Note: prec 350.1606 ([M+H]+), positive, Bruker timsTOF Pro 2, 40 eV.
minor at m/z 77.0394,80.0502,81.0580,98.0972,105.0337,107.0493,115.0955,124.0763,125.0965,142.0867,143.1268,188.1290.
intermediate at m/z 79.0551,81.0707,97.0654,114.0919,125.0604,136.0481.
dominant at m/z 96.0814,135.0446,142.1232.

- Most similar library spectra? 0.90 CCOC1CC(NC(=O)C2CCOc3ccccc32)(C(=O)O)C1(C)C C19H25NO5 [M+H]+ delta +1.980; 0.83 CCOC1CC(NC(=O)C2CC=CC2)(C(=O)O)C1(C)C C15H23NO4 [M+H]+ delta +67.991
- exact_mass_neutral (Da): 349.1525
- Determine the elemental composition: C18H23NO6
- Inferred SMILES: CCOC1CC(NC(=O)Cc2ccc3c(c2)OCO3)(C(=O)O)C1(C)C
- Any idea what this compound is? 1-[2-(1,3-dioxaindan-5-yl)acetamido]-3-ethoxy-2,2-dimethylcyclobutane-1-carboxylic acid
